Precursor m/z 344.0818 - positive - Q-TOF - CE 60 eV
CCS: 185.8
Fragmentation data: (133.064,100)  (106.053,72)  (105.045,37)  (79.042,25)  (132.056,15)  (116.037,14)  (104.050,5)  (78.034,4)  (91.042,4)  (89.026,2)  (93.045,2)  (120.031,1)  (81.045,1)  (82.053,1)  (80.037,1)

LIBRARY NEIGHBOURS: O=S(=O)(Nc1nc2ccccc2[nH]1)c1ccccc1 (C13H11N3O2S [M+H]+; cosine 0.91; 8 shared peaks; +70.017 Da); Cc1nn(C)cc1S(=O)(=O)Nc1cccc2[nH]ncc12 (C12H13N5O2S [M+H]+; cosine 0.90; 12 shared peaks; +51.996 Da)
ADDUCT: [M+H]+
CANDIDATE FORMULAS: C10H17NO12 (-1.6 ppm), C15H13N5O3S (+1.8 ppm), C17H14ClN3O3 (+6.3 ppm), C12H19F2NO4S2 (+6.3 ppm), C9H17F4NO6S (+9.5 ppm); 94 CHNOPSFCl formulas within 10 ppm
FORMULA: C15H13N5O3S
RDBE: 12
SMILES: CCc1noc2ncc(S(=O)(=O)Nc3cccc4[nH]ncc34)cc12
